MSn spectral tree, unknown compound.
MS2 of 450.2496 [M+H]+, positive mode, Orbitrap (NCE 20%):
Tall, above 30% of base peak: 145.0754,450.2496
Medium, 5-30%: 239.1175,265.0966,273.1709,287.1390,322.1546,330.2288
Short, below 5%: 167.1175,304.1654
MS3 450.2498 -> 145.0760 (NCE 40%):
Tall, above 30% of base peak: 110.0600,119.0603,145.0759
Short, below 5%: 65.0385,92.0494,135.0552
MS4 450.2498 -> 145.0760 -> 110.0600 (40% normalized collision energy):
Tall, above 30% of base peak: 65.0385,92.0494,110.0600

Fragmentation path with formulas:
C25H32N5O3+ -(C16H23N3O3)-> C9H9N2+
Q: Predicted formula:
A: C25H31N5O3
Q: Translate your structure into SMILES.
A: Cc1ccc2nc(COc3ccccc3C(=O)NCCCN3CCCC(C(N)=O)C3)cn2c1
